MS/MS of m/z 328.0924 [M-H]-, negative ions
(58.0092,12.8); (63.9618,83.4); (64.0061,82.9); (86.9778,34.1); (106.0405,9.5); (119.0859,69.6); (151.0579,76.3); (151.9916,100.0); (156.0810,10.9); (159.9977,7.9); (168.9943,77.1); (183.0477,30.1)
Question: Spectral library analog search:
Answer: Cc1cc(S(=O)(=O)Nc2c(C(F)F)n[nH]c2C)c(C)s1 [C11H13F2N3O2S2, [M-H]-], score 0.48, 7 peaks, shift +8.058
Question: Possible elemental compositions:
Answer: C13H19ClF3NO3 (-2.7 ppm), C14H17F2N3O2S (-3.9 ppm), C10H13F2N9S (+4.3 ppm); 31 CHNOPSFCl formulas within 5 ppm
Question: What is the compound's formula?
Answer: C14H17F2N3O2S
Question: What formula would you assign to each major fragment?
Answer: 183.0477 C9H11O2S-; 119.0859 C9H11-; 106.0405 C5H4N3-; 63.9618 O2S-
Question: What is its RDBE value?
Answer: 7
Question: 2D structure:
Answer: Cc1cc(C)c(S(=O)(=O)Nc2c(C(F)F)n[nH]c2C)c(C)c1
Question: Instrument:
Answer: Orbitrap ID-X
Question: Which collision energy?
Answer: 60% (normalized)
